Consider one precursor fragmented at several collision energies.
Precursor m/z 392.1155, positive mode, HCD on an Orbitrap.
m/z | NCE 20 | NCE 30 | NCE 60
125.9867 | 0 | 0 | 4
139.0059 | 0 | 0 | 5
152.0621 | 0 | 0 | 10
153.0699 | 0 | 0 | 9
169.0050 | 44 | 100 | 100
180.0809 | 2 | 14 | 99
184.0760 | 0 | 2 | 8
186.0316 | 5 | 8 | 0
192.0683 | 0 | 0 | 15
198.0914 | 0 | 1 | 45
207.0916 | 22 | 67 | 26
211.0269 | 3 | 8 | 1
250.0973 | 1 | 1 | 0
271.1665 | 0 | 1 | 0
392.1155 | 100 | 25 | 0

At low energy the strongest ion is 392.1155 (C22H19ClN3O2+), but at high energy 169.0050 (C8H6ClO2+) outgrows it.
{"adduct": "[M+H]+", "fragments": "207.0916 C14H11N2+, 192.0683 C13H8N2+, 180.0809 C13H10N+, 169.0050 C8H6ClO2+", "formula": "C22H18ClN3O2", "smiles": "COc1ccc(Cl)cc1C(=O)NN=Cc1ccc2c(c1)c1ccccc1n2C"}
